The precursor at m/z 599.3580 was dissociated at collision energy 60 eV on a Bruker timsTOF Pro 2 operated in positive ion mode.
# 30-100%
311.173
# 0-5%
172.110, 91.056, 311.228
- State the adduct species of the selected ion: [2M+Na]+
- Elemental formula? C17H24N2O2
- Predicted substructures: alcohol, urea, benzene ring
- Molecular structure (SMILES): CCCC(NC(=O)NC1C=CC(CO)C1)c1ccccc1
- Chemical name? 3-[(1S,4R)-4-(hydroxymethyl)cyclopent-2-en-1-yl]-1-(1-phenylbutyl)urea
